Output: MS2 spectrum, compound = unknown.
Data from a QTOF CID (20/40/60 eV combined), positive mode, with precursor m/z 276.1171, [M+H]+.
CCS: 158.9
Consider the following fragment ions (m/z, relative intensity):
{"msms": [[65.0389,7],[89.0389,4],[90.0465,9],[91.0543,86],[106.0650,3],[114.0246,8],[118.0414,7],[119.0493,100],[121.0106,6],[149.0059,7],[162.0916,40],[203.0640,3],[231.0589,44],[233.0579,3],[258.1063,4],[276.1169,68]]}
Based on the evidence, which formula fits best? C14H17N3OS
Resolved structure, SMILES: CCNC(=O)c1cccc(CSc2nccn2C)c1
